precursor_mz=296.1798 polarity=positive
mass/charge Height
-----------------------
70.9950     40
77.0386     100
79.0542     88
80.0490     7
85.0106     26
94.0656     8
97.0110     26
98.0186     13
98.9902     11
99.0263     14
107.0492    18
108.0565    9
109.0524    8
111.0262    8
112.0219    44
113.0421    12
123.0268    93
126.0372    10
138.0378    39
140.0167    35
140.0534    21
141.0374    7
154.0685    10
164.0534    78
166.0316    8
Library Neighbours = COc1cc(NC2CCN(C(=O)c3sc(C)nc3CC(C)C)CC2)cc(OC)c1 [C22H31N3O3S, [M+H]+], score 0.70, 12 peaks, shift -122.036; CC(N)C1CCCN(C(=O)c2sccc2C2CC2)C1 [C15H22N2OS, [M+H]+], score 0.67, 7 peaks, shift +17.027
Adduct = [M+H]+
Neutral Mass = 295.1718
Formula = C15H25N3OS
Precursor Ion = C15H26N3OS+
Fragments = 164.0534 C9H10NS+, 138.0378 C7H8NS+, 123.0268 C7H7S+, 112.0219 C5H6NS+, 79.0542 C6H7+
Smiles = C1CN(C(=O)c2sc(C)nc2CC(C)C)CC1CNC
Instrument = Bruker timsTOF Pro 2
Collision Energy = 60 eV
Ccs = 171.7
